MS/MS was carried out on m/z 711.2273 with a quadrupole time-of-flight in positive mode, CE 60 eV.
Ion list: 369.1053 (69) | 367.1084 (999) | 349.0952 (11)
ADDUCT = [2M+Na]+
FORMULA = C18H20N2O3S
PRECURSOR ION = C36H40N4NaO6S2+
FRAGMENTS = 367.1084 C18H20N2NaO3S+
